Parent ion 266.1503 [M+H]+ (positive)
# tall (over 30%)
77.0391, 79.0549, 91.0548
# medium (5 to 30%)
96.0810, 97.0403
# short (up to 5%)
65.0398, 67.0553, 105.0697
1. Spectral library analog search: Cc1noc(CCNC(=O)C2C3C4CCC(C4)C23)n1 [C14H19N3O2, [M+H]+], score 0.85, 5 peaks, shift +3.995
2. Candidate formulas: C13H19N3O3 (+1.4 ppm), C7H20N7O2P (+5.3 ppm), C11H16FN7 (-7.9 ppm), C13H19F4N (-8.8 ppm); 10 CHNOPSFCl formulas within 10 ppm
3. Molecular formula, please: C13H19N3O3
4. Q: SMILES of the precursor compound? Cc1nonc1CC(=O)N1CCC(O)CC12CCC2
5. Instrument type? Bruker timsTOF Pro 2
6. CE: 60 eV
7. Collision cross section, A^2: 160.5
